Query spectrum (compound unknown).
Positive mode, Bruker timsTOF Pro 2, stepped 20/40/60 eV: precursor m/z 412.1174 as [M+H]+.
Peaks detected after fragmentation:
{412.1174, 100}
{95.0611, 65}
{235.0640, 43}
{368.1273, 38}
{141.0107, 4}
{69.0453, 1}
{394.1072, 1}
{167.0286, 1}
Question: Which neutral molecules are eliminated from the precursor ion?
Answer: CO2 (carbon dioxide) to 368.1273
Question: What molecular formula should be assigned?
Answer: C20H18ClN5O3
Question: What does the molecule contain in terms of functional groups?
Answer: carboxylic acid, aniline nitrogen, benzene ring, imidazole, pyrazole, aryl chloride
Question: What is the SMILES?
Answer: O=C(O)c1n[nH]c2ccc(NCc3ccc(OCCn4ccnc4)c(Cl)c3)cc12
